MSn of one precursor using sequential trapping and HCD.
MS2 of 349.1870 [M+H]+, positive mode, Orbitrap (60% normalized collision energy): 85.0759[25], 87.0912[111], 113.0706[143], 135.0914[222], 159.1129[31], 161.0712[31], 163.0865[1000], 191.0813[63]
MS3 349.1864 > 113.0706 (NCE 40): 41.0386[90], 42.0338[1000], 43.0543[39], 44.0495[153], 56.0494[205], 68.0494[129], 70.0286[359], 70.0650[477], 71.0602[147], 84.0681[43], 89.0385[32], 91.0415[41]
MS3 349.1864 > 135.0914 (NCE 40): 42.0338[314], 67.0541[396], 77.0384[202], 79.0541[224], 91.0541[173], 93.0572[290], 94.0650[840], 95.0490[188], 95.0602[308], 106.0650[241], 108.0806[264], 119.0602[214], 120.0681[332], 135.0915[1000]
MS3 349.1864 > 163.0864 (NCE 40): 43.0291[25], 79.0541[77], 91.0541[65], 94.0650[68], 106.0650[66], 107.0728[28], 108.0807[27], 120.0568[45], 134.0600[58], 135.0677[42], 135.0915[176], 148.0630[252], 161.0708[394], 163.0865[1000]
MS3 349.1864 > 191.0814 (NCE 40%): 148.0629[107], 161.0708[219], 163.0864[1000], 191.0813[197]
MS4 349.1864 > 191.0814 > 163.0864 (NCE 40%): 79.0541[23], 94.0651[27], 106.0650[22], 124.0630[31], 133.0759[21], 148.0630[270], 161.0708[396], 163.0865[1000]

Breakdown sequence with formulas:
C17H25N4O4+ -(C12H16N2O3)-> C5H9N2O+
C17H25N4O4+ -(C9H14N2O4)-> C8H11N2+
C17H25N4O4+ -(C8H14N2O3)-> C9H11N2O+
C17H25N4O4+ -(C7H14N2O2)-> C10H11N2O2+ -(CO)-> C9H11N2O+
Q: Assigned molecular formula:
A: C17H24N4O4
Q: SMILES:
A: CCOC(=O)N1CCN(C(=O)C2CCc3nn(C)c(=O)cc3C2)CC1
